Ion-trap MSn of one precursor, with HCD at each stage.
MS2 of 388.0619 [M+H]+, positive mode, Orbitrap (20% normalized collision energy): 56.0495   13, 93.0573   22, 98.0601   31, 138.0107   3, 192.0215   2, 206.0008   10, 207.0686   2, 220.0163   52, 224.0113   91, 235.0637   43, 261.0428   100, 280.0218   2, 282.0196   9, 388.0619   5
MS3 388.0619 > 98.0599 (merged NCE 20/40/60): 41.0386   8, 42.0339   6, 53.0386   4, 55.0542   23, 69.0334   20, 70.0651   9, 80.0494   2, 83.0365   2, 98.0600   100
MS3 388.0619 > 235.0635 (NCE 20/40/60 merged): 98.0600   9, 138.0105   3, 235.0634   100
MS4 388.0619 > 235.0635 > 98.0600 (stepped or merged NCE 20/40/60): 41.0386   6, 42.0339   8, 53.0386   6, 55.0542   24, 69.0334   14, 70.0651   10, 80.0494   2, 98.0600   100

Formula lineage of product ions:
C19H16Cl2N3O2+ -(C7H4ClNO)-> C12H12ClN2O+
Proposed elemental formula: C19H15Cl2N3O2
SMILES: c1cc(NC=C(C(=O)Nc2ccc(Cl)cc2)c2cc(C)no2)ccc1Cl
Library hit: CCMI
